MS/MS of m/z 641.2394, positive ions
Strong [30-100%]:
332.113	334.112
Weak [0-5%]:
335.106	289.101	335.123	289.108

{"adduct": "[2M+Na]+", "formula": "C15H20ClN3O2", "fragments": "332.113 C15H20ClN3NaO2+", "instrument": "Bruker timsTOF Pro 2", "collision_energy": "40 eV", "ccs": "235.7"}
